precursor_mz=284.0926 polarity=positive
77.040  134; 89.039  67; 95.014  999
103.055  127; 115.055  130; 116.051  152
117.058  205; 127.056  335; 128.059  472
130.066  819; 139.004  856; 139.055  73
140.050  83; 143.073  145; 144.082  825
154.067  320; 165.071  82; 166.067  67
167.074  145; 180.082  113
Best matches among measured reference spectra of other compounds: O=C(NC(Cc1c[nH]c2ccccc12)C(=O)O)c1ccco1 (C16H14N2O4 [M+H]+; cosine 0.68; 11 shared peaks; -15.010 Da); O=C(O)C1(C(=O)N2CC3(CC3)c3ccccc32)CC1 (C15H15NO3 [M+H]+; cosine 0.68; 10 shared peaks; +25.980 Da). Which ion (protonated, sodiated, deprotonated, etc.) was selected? [M+H]+. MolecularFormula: C16H13NO4. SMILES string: O=C(O)c1ccc(C(=O)N2CC3(CC3)c3ccccc32)o1. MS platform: Bruker timsTOF Pro 2. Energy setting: 60 eV. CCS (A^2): 165.2.
